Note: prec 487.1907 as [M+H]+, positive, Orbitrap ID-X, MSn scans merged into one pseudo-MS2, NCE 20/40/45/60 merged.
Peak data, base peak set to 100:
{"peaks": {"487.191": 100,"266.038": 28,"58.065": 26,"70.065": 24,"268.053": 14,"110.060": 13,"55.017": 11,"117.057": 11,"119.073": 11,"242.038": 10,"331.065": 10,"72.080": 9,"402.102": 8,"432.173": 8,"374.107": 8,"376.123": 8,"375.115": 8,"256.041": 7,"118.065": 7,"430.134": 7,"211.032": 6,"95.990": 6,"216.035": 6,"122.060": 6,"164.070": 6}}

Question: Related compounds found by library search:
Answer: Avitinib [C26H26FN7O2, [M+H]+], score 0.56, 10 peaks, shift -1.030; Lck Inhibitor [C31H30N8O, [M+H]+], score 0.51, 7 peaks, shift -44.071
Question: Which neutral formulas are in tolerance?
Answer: C26H26N6O2S (-0.8 ppm), C31H28F2OS (+1.1 ppm), C16H32FN6O6PS (+1.8 ppm); 159 CHNOPSFCl formulas within 5 ppm
Question: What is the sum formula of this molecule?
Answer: C26H26N6O2S
Question: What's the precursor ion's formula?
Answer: C26H27N6O2S+
Question: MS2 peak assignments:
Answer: 268.053 C14H10N3OS+; 266.038 C14H8N3OS+; 110.060 C6H8NO+; 70.065 C4H8N+; 58.065 C3H8N+
Question: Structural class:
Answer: Organoheterocyclic compounds > Diazinanes > Piperazines
Question: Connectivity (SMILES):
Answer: C=CC(=O)Nc1cccc(Oc2nc(Nc3ccc(N4CCN(C)CC4)cc3)nc3ccsc23)c1
Question: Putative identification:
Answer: Olmutinib
